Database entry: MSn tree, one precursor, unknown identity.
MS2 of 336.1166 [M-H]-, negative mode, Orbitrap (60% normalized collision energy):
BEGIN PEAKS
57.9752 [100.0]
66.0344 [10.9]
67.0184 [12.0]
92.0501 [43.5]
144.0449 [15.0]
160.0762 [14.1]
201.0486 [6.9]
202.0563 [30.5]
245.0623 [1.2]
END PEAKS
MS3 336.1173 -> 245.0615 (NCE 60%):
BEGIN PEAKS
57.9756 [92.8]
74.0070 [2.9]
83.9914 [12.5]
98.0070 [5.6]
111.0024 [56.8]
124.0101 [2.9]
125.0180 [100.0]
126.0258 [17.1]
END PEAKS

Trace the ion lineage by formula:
C19H18N3OS- -(C7H7)-> C12H11N3OS-
1. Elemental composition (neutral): C19H19N3OS
2. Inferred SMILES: c1cccc(C2NC(=S)N(C)C(C)=C2C(=O)Nc2ccccc2)c1
